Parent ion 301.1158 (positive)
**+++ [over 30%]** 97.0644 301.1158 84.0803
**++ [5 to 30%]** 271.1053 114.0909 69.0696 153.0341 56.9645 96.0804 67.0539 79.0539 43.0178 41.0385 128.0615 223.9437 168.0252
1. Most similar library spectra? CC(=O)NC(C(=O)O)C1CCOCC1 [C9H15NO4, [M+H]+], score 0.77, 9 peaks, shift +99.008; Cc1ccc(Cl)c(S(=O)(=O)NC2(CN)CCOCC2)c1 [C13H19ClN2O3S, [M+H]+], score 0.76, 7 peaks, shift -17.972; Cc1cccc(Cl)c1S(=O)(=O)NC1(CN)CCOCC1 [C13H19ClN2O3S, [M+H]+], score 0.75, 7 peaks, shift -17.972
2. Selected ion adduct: [M+H-H2O]+
3. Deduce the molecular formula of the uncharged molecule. C14H17F3N2O3
4. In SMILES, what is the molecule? O=C(NCC1(O)CCOCC1)Nc1ccccc1C(F)(F)F
5. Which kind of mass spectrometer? Orbitrap ID-X, MSn scans merged into one pseudo-MS2
6. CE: merged NCE 20/30/40/60
